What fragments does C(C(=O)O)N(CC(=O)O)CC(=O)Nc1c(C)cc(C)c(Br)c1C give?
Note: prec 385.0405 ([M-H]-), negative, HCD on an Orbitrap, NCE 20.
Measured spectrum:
dominant: m/z 307.0076 [C13H12BrN2O2-], 367.0282 [C15H16BrN2O4-], 385.0388 [C15H18BrN2O5-]
intermediate: m/z 297.0595 [C13H18BrN2O-], 341.0490 [C14H18BrN2O3-]
minor: m/z 100.0403 [C4H6NO2-], 128.0352 [C5H6NO3-], 172.0251 [C6H6NO5-], 212.0078 [C9H11BrN-], 295.0435 [C13H16BrN2O-]
